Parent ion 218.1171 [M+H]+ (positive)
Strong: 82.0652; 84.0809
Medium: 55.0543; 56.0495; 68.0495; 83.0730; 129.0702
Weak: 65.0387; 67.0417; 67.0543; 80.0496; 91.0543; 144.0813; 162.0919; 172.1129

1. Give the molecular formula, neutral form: C13H15NO2
2. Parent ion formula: C13H16NO2+
3. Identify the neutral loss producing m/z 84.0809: C8H6O2
4. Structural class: Organoheterocyclic compounds > Indolizidines
5. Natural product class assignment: Alkaloids / Lysine alkaloids
6. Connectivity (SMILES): O=C1C=C2C=CC3CC2(O1)C1CCCCN31
7. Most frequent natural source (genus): Flueggea
8. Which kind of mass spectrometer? Orbitrap ID-X
9. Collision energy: NCE 60%
